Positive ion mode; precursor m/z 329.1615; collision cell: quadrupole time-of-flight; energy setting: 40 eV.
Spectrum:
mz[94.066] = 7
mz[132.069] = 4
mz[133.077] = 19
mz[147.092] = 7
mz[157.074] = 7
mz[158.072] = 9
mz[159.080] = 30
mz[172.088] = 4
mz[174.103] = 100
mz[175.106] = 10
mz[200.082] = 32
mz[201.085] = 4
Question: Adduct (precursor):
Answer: [M+H]+
Question: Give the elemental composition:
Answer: C17H20N4O3
Question: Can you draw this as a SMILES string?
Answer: COC(=O)C1CC(NC(=O)c2cc(C)n(-c3cnccn3)c2C)C1
